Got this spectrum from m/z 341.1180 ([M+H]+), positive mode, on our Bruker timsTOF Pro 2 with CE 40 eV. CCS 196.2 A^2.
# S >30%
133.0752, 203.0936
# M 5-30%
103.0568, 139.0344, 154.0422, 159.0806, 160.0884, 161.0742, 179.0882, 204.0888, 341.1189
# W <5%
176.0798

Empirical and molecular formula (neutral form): C18H17ClN4O. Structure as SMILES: Cc1cc(C(=O)NC(C)c2ccccc2Cl)ccc1-n1cncn1.
